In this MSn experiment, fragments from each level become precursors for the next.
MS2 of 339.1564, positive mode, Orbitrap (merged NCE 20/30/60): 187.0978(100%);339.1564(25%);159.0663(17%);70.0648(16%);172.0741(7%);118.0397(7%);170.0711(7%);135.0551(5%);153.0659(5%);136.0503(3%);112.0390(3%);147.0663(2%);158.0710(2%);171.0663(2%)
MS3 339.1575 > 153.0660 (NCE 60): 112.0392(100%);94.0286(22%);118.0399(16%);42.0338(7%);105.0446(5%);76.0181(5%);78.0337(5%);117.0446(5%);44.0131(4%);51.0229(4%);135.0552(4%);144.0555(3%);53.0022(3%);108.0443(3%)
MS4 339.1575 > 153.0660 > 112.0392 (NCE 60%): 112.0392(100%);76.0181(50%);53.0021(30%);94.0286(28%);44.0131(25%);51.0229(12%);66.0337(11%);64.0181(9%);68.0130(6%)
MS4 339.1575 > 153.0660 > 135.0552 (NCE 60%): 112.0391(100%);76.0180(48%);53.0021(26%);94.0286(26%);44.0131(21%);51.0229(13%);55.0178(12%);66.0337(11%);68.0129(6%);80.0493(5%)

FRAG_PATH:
C17H19N6O2+ -(C10H10N4)-> C7H9N2O2+ -(C2H3N)-> C5H6NO2+
C17H19N6O2+ -(C10H10N4)-> C7H9N2O2+ -(H2O)-> C7H7N2O+
- What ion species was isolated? [M+H]+
- Molecular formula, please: C17H18N6O2
- Compound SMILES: O(c1ccnc(C(=O)NC)c1)C1CCN(c2ncnc3[nH]ccc23)C1
